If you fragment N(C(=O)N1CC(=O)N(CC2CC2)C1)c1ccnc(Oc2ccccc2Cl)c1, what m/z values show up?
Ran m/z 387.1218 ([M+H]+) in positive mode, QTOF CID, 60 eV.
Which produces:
91.030 = 0.10
111.001 = 0.03 C6H4Cl+
119.025 = 0.51 C6H3N2O+
137.036 = 0.07
138.011 = 0.05
141.058 = 0.02 C10H7N+
155.061 = 0.03 C10H7N2+
183.056 = 0.05 C11H7N2O+
184.064 = 0.08
211.051 = 0.64
219.033 = 0.03 C11H8ClN2O+
247.027 = 1.00 C12H8ClN2O2+
